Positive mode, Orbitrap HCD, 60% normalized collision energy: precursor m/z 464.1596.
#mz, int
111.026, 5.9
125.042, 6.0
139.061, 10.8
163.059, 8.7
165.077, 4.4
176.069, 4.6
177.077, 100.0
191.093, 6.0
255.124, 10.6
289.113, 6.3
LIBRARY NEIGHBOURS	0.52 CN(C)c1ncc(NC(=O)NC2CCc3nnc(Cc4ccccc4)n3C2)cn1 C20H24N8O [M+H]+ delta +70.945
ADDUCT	[M+H]+
FORMULA	C20H25N5O6S
NAME	Pelitrexol
SMILES	c1(N)nc(=O)c2c([nH]1)NCC(CCc1sc(C(=O)NC(CCC(=O)O)C(=O)O)cc1C)C2
